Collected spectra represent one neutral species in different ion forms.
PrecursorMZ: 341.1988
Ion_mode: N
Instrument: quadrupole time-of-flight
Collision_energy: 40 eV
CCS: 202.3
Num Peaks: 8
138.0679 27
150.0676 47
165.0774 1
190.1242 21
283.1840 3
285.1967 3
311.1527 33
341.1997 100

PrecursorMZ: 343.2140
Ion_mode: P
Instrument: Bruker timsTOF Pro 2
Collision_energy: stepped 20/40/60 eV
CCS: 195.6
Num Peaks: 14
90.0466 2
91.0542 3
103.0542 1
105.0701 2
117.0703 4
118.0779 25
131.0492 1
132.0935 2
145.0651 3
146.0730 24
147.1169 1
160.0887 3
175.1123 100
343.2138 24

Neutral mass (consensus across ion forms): 342.2061 from 341.1988 as [M-H]-, 342.2067 from 343.2140 as [M+H]+
{"formula": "C19H26N4O2", "fragments": "from the [M+H]+ precursor, 175.1123 C12H15O+, 118.0779 C9H10+, 117.0703 C9H9+", "smiles": "CCC(C)(C)c1ccc(C(=O)N2CCC(c3nc(=O)[nH][nH]3)CC2)cc1"}
